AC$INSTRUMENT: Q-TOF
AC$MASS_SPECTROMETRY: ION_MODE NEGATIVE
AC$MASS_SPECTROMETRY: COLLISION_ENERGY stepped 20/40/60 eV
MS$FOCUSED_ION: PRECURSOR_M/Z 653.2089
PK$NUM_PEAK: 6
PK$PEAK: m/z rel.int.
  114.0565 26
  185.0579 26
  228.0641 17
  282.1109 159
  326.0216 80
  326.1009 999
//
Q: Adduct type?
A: [2M-H]-
Q: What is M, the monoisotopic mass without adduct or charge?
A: 327.1082
Q: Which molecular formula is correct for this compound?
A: C16H16F3NO3
Q: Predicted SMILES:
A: O=C(O)C1CCN(C(=O)C2CC2c2ccccc2C(F)(F)F)C1
